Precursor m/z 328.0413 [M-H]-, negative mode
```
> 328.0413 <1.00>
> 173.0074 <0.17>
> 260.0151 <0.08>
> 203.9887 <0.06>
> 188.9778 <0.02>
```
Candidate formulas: C17H13Cl2N3 (-0.2 ppm), C10H6F3N7O3 (+0.5 ppm), C14H16ClNO4S (-0.9 ppm), C11H17ClFNO5S (-4.3 ppm); 44 CHNOPSFCl formulas within 5 ppm
Chemical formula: C14H16ClNO4S
Functional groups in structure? alcohol, sulfonamide, benzene ring, furan, aryl chloride
Which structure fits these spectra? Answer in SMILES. Cc1c(Cl)cccc1S(=O)(=O)NCCC(O)c1ccco1
Instrument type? Orbitrap ID-X
CE: 20% (normalized)
